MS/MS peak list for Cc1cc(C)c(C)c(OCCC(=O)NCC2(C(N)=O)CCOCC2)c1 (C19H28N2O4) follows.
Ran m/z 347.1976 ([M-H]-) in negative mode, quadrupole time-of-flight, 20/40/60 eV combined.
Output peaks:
+++ [over 30%] | 135.082 [C9H11O-] 211.109 [C10H15N2O3-]
++ [5 to 30%] | 110.061 [C6H8NO-] 128.072 [C6H10NO2-] 193.098 [C10H13N2O2-]
Ion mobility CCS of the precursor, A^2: 198.7
